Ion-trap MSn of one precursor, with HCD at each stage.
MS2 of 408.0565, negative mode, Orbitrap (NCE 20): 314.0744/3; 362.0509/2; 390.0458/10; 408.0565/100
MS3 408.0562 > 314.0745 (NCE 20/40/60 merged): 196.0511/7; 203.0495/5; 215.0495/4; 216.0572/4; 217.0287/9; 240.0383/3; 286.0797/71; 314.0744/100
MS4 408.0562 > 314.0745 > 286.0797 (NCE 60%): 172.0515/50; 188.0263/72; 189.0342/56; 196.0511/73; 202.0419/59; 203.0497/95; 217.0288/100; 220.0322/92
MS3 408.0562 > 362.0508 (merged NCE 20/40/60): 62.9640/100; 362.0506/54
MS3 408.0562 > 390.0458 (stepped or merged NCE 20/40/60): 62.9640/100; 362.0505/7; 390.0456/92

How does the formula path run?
C14H14F3N3O6P- -(CH3O3P)-> C13H11F3N3O3- -(CO)-> C12H11F3N3O2-
C14H14F3N3O6P- -(CH2O2)-> C13H12F3N3O4P-
C14H14F3N3O6P- -(H2O)-> C14H12F3N3O5P-
ADDUCT: [M-H]-
FORMULA: C14H15F3N3O6P
CLASS: Organoheterocyclic compounds > Diazanaphthalenes > Benzodiazines
SMILES: O=c1[nH]c2cc(C(F)(F)F)c(N3CCOCC3)cc2n(CP(=O)(O)O)c1=O
NAME: Fanapanel
